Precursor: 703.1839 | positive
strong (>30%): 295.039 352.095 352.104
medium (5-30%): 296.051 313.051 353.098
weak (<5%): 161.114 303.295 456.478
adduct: [2M+H]+
formula: C15H17N3O5S
instrument: Bruker timsTOF Pro 2
collision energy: 20/40/60 eV combined
ccs: 240.4
